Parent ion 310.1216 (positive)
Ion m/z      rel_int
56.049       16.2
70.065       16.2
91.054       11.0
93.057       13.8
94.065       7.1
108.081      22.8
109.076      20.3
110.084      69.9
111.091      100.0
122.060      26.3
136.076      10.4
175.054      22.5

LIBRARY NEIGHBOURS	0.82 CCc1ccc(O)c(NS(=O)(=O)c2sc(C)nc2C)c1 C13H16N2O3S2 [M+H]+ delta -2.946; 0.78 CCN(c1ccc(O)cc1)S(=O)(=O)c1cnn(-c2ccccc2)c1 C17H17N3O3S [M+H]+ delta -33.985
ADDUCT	[M+H]+
FORMULA	C14H19N3O3S
FRAGMENTS	175.054 C6H11N2O2S+, 122.060 C7H8NO+, 111.091 C6H11N2+, 110.084 C6H10N2+, 109.076 C6H9N2+, 108.081 C7H10N+, 93.057 C6H7N+, 91.054 C7H7+
GROUPS	phenol; aniline nitrogen; sulfonamide; benzene ring; pyrazole
SMILES	CCc1ccc(O)c(NS(=O)(=O)c2c(C)nn(C)c2C)c1
INSTRUMENT	Orbitrap ID-X
COLLISION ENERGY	NCE 60
